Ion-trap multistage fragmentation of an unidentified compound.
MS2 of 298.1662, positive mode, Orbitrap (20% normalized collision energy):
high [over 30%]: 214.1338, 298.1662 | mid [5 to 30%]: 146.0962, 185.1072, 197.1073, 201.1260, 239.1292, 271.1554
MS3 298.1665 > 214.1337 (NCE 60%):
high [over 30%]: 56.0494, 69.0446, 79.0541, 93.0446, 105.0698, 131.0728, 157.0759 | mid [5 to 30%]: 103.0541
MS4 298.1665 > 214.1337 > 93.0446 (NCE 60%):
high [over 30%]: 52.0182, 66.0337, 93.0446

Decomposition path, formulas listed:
C16H20N5O+ -(C3H4N2O)-> C13H16N3+ -(C8H11N)-> C5H5N2+
1. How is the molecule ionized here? [M+H]+
2. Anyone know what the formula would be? C16H19N5O
3. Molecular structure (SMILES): Cc1ccc(C)c(-n2ncc(NCc3noc(C)n3)c2C)c1
